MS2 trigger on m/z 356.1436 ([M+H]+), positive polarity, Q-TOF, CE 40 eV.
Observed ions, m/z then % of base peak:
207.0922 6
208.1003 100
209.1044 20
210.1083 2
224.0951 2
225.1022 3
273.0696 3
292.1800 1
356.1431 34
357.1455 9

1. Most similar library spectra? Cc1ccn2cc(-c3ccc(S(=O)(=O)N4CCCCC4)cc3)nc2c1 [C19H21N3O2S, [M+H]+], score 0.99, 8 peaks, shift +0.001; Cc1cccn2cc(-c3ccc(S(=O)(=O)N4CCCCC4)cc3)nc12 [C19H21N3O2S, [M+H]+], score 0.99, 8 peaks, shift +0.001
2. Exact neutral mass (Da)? 355.1354
3. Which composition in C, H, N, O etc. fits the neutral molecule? C19H21N3O2S
4. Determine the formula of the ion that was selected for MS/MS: C19H22N3O2S+
5. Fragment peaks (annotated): 273.0696 C14H13N2O2S+, 208.1003 C14H12N2+, 207.0922 C14H11N2+
6. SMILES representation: Cc1ccc2nc(-c3ccc(S(=O)(=O)N4CCCCC4)cc3)cn2c1
7. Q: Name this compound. 1-(4-{6-methylimidazo[1,2-a]pyridin-2-yl}benzenesulfonyl)piperidine
